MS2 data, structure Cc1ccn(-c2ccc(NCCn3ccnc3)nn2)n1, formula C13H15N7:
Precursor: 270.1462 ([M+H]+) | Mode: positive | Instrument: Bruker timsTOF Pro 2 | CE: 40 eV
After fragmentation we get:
- high, >30%: 202.1094 [C10H12N5+]
- mid, 5-30%: 107.0607 [C6H7N2+] 117.0465 120.0551 [C6H6N3+] 159.0661 [C8H7N4+] 203.1181 [C10H13N5+]
